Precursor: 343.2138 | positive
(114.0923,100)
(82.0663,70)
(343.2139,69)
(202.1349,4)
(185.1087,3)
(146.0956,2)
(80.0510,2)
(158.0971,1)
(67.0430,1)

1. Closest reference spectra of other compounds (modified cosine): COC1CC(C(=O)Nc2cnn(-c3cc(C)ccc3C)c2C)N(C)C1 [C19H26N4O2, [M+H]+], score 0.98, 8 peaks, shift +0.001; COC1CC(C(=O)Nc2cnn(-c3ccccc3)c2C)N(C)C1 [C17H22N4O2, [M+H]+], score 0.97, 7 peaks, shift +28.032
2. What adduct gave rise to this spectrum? [M+H]+
3. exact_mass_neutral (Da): 342.2056
4. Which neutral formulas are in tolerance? C19H26N4O2 (+2.8 ppm), C13H28F2N4O4 (-3.9 ppm), C16H30N4O2S (-7.1 ppm), C16H27F5N2 (-8.5 ppm), C12H31FN6S2 (+8.6 ppm); 33 CHNOPSFCl formulas within 10 ppm
5. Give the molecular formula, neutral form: C19H26N4O2
6. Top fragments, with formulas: 202.1349 C12H16N3+, 114.0923 C6H12NO+, 82.0663 C5H8N+
7. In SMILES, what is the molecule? CCc1c(NC(=O)C2CC(OC)CN2C)cnn1-c1ccccc1C
8. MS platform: Bruker timsTOF Pro 2
9. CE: 20/40/60 eV combined
10. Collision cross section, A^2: 185.2
